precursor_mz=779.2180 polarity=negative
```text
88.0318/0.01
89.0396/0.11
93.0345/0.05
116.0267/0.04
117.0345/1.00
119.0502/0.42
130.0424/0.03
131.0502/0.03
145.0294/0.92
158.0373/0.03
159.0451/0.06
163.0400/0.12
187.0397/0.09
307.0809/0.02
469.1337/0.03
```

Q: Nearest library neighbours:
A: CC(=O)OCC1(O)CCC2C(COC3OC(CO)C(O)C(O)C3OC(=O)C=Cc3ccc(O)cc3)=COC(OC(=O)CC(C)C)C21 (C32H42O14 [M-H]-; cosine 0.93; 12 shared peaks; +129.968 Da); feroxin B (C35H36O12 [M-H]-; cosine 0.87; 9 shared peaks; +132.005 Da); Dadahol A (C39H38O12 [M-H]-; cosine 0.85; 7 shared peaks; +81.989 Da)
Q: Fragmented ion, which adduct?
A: [M-H]-
Q: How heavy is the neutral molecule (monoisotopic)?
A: 780.2265
Q: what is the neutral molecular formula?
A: C39H40O17
Q: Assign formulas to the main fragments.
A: 163.0400 C9H7O3-, 145.0294 C9H5O2-, 119.0502 C8H7O-, 117.0345 C8H5O-, 89.0396 C7H5-
Q: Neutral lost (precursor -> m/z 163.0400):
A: C30H32O14
Q: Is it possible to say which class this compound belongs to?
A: Phenylpropanoids and polyketides > Cinnamic acids and derivatives > Hydroxycinnamic acids and derivatives
Q: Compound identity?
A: Myricadenin A
Q: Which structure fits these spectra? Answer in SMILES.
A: O=C(C=Cc1ccc(O)cc1)OCC1OC(OC2(CO)OC(CO)C(OC(=O)C=Cc3ccc(O)cc3)C2O)C(OC(=O)C=Cc2ccc(O)cc2)C(O)C1O
Q: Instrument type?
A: Orbitrap ID-X, MSn scans merged into one pseudo-MS2
Q: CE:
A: stepped or merged NCE 20/30/40/60
